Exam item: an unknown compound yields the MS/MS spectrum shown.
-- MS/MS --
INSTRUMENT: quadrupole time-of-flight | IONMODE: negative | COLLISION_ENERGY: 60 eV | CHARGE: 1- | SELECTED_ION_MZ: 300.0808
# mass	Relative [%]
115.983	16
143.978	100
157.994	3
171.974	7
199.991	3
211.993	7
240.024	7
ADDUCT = [M-H]-
NEUTRAL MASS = 301.0881
PRECURSOR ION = C14H16ClFNO3-
FRAGMENTS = 240.024 C11H8ClFNO2-; 211.993 C9H4ClFNO2-; 171.974 C7H2ClFO2-; 143.978 C6H2ClFO-; 115.983 C5H2ClF-
FORMULA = C14H17ClFNO3
RDBE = 6
GROUPS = amide; phenol; alcohol; benzene ring; pyrrolidine; aryl fluoride; aryl chloride
SMILES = CC(C)(O)C1CCCN1C(=O)c1cc(F)c(O)c(Cl)c1
